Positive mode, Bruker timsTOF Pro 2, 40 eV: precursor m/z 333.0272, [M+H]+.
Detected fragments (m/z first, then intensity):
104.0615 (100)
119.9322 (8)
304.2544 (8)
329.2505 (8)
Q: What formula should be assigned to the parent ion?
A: C12H18BrN2O2S+
Q: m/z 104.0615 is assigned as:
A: C8H8+
Q: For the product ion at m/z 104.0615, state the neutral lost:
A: C4H10BrN2O2S
Q: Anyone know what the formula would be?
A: C12H17BrN2O2S
Q: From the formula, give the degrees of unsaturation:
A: 5
Q: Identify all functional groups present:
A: primary amine, sulfonamide, benzene ring, pyrrolidine, aryl bromide
Q: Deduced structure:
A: Cc1cc(S(=O)(=O)N2CCC(N)C2)c(C)cc1Br
